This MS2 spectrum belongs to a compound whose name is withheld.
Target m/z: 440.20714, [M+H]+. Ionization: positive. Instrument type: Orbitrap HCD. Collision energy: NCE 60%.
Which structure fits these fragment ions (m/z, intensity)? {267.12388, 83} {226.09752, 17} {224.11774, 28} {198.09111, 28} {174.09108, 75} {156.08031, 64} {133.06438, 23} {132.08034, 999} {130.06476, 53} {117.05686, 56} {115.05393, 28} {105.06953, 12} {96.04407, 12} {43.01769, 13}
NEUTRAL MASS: 439.2008
PRECURSOR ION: C26H26N5O2+
FRAGMENTS: 267.12388 C15H15N4O+; 174.09108 C11H12NO+; 156.08031 C11H10N+; 132.08034 C9H10N+; 117.05686 C8H7N+
FORMULA: C26H25N5O2
RDBE: 17
GROUPS: amide; benzene ring; pyridine; pyrazole
SMILES: CC(=O)N1CCC(NC(=O)c2cc(-c3ccccc3)nc3c2c(C)nn3C)c2ccccc21
